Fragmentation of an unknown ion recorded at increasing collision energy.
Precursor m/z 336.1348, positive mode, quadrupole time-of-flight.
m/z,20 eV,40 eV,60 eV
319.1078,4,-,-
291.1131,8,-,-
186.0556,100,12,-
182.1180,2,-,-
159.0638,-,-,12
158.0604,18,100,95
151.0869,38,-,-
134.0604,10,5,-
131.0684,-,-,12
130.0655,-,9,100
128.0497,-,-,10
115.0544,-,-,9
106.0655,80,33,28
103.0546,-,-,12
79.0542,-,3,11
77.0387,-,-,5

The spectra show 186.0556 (C11H8NO2+) as the strongest signal at low energy, with 130.0655 (C9H8N+) taking its place at high energy.
- Anyone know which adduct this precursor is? [M+H]+
- What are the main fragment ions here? 186.0556 C11H8NO2+, 158.0604 C10H8NO+, 151.0869 C8H11N2O+, 130.0655 C9H8N+, 106.0655 C7H8N+, 103.0546 C8H7+, 79.0542 C6H7+
- Deduce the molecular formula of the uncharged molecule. C19H17N3O3
- Proposed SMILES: NC(=O)C(NC(=O)Cc1cc2ccccc2[nH]c1=O)c1ccccc1
